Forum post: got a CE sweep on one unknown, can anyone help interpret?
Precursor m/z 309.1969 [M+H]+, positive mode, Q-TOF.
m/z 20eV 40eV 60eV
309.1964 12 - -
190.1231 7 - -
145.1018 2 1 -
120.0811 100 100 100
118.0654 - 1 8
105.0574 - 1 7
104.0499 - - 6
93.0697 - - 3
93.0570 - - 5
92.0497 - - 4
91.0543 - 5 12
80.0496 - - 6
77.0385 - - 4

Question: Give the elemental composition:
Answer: C20H24N2O
Question: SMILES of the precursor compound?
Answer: N(CC(C)c1ccncc1)C(=O)C1(Cc2ccccc2)CCC1
Question: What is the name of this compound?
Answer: 1-benzyl-N-[2-(pyridin-4-yl)propyl]cyclobutane-1-carboxamide
